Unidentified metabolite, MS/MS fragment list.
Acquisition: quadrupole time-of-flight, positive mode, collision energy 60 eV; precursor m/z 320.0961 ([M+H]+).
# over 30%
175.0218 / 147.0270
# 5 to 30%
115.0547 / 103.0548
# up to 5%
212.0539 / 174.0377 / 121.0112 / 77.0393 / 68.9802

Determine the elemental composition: C16H17NO4S. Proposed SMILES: COC(=O)C1(NC(=O)c2sc3ccccc3c2C)CCOC1.
